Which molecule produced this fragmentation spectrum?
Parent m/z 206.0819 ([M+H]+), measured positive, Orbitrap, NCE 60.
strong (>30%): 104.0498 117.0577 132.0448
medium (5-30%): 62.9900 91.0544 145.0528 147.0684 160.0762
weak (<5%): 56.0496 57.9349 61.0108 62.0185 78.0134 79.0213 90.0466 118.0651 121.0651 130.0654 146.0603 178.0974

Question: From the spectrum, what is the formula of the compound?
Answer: C11H11NO3
Question: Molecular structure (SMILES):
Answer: COc1ccc2c(ccn2CC(=O)O)c1
Question: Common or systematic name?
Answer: (5-methoxy-1H-indol-1-yl)acetic acid
